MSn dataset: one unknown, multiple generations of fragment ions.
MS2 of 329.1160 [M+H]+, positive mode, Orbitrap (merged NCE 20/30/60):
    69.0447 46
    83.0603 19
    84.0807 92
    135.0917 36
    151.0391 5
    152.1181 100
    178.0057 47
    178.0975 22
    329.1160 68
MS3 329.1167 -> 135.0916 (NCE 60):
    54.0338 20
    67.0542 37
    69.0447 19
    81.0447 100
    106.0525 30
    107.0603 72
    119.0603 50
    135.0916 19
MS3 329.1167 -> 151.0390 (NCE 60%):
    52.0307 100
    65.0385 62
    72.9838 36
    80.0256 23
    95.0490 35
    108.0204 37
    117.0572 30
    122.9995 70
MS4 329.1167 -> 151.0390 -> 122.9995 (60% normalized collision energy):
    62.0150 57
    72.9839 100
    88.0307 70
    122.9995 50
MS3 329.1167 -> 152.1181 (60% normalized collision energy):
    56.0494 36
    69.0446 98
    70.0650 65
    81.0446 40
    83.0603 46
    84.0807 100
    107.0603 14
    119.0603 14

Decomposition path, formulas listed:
C17H18ClN4O+ -(C9H7ClN2O)-> C8H11N2+
C17H18ClN4O+ -(C9H4ClNO)-> C8H14N3+
- Determine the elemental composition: C17H17ClN4O
- Give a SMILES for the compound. [nH]1ccnc1C1CCCCN1C(=O)c1cc2cc(Cl)ccc2[nH]1
